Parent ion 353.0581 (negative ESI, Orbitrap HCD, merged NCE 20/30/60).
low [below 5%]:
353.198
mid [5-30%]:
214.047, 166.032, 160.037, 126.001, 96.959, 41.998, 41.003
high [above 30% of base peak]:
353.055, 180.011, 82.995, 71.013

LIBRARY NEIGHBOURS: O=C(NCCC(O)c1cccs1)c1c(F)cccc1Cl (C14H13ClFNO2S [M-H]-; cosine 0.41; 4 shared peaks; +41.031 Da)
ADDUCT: [M-H]-
FORMULA: C16H13F3N2O2S
PRECURSOR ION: C16H12F3N2O2S-
DIAGNOSTIC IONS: 41.998 = cyanate
GROUPS: amide, benzene ring, thiophene, trifluoromethyl
SMILES: O=C(Nc1ccccc1C(F)(F)F)C1CN(C(=O)c2cccs2)C1
